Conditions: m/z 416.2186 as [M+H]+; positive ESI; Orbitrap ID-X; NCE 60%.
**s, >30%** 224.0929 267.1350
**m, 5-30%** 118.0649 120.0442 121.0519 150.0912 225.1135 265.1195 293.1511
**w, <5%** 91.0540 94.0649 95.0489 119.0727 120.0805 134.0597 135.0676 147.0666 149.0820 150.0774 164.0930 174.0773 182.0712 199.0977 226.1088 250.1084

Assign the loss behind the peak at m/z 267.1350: C9H11NO. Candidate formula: C23H25N7O. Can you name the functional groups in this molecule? methoxy; aniline nitrogen; benzene ring; piperazine; pyrazole; pyrimidine. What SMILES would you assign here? COc1ccccc1N1CCN(c2nc(Nc3ccccc3)c3cnn(C)c3n2)CC1.
